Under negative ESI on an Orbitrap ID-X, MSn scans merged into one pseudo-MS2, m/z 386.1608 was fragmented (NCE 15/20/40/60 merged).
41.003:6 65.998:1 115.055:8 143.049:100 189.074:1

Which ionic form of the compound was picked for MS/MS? [M-H]-. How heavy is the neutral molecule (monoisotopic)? 387.1682. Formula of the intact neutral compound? C21H25NO6. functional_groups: amide; alcohol; benzene ring. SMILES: CC(=O)NC1C(Oc2cccc3ccccc23)OC2COC(C)(C)OC2C1O.
